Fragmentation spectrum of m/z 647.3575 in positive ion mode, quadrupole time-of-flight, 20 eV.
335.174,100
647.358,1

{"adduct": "[2M+Na]+", "formula": "C19H24N2O2"}
